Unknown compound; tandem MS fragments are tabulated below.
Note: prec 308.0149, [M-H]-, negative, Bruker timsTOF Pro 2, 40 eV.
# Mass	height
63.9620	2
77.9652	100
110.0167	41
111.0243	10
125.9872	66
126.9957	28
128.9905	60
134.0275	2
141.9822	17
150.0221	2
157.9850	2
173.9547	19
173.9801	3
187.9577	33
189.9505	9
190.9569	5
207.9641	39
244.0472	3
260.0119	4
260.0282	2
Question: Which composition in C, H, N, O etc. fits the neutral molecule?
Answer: C11H13ClFNO4S
Question: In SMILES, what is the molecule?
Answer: CC(C)C(NS(=O)(=O)c1c(F)cccc1Cl)C(=O)O
